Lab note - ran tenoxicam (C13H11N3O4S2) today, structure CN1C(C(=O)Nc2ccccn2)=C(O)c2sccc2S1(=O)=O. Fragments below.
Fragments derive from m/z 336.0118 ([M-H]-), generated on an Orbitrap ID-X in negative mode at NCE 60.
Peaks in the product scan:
152.0171: 17% C7H6NOS-
150.0014: 4% C7H4NOS-
136.9936: 77% C6H3NOS-
125.0062: 6% C6H5OS-
118.0295: 16%
93.0453: 100% C5H5N2-
82.9956: 65% C4H3S-
68.0136: 6% C3H2NO-
66.0343: 2%
